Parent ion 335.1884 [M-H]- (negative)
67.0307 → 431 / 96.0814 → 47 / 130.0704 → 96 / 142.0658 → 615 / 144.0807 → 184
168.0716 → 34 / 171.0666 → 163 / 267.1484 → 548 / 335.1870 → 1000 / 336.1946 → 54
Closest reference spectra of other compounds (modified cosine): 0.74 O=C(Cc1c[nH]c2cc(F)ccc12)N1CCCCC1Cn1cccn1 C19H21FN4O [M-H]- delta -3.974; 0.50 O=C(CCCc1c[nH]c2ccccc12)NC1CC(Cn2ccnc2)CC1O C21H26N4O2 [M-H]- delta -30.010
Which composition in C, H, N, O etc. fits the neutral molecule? C20H24N4O
Elucidated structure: O=C(Cc1c[nH]c2cc(C)ccc12)N1CCCCC1Cn1cccn1
MS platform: Bruker timsTOF Pro 2
Collision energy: 40 eV
CCS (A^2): 179.0
